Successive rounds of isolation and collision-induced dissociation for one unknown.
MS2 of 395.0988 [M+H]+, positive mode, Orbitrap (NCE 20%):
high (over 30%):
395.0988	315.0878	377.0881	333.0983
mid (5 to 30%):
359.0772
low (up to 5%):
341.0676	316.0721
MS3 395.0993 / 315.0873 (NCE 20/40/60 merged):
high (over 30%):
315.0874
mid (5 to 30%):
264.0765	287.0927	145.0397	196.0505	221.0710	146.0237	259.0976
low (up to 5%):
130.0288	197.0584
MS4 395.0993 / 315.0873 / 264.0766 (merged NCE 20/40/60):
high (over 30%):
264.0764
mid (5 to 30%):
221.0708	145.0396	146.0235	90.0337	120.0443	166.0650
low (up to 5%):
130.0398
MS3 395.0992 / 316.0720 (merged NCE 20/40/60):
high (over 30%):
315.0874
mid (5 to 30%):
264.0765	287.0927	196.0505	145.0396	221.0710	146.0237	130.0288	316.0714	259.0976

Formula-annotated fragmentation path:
C19H15N4O6+, minus CH4O4 gives C18H11N4O2+, minus C3HN gives C15H10N3O2+
C19H15N4O6+, minus CH5NO3 gives C18H10N3O3+
1. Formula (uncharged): C19H14N4O6
2. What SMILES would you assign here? O=C(O)c1cc(Nc2ccccc2C(=O)O)nc(Nc2ccccc2C(=O)O)n1
